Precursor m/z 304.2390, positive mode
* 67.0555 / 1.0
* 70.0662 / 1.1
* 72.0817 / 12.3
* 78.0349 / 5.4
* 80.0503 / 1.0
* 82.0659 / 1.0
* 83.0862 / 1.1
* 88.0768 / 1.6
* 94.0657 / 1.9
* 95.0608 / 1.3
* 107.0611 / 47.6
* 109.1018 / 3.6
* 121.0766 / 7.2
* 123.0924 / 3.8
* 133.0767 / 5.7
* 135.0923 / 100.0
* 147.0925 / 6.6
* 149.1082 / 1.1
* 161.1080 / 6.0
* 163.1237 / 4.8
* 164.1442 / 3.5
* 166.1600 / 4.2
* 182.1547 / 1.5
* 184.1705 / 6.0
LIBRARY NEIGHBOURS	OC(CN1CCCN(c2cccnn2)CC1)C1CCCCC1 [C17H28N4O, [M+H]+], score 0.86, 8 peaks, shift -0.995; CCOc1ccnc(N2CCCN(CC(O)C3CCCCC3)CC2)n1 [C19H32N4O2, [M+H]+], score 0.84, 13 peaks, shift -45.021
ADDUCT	[M+H]+
FORMULA	C18H29N3O
SMILES	OC(CN1CCCN(c2ccccn2)CC1)C1CCCCC1
NAME	1-cyclohexyl-2-[4-(pyridin-2-yl)-1,4-diazepan-1-yl]ethan-1-ol
INSTRUMENT	Bruker timsTOF Pro 2
COLLISION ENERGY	40 eV
CCS	174.7
